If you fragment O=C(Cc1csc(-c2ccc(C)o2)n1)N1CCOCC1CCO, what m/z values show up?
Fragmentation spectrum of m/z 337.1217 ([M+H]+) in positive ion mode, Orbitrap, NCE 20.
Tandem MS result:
strong [>30%] at m/z 319.1114 [C16H19N2O3S+].
medium [5-30%] at m/z 114.0912 [C6H12NO+] 337.1212 [C16H21N2O4S+] 206.0273 [C10H8NO2S+] 132.1018 [C6H14NO2+] 178.0324 [C9H8NOS+].
weak [<5%] at m/z 86.0599 [C4H8NO+] 291.0804 [C14H15N2O3S+].
